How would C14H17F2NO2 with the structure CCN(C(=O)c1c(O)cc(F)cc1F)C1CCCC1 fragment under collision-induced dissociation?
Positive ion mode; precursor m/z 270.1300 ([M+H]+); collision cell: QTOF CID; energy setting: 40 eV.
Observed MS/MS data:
101.020 <4> [C5H3F2+]
156.026 <13> [C7H4F2NO+]
157.010 <100> [C7H3F2O2+]
202.068 <7> [C9H10F2NO2+]
CCS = 156.0
